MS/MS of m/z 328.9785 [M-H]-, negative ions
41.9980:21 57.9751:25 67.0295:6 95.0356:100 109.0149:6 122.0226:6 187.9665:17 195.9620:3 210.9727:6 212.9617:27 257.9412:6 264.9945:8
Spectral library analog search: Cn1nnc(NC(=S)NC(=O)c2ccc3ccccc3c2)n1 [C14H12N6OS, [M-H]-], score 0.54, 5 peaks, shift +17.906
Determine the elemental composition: C10H8Cl2N6OS
Assign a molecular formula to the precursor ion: C10H7Cl2N6OS-
Elucidated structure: Cn1nnc(NC(=S)NC(=O)c2cc(Cl)ccc2Cl)n1
Instrument: Orbitrap ID-X
CE: NCE 20%
